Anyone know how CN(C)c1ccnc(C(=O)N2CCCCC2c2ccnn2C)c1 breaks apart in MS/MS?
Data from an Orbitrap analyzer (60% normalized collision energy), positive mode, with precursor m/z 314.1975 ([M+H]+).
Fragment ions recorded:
medium: 80.0491 [C5H6N+] 93.0569 [C6H7N+] 94.0647 [C6H8N+] 95.0600 [C5H7N2+] 106.0521 [C6H6N2+] 121.0756 [C7H9N2+] 149.1069 [C9H13N2+] | tall: 139.0862
